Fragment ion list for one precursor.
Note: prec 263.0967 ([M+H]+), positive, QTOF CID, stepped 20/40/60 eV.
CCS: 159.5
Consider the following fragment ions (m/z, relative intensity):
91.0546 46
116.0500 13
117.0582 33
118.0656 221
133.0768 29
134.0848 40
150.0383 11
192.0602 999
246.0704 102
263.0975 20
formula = C12H14N4OS
smiles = Cc1ccc(-c2nnc(SCCC(N)=O)[nH]2)cc1
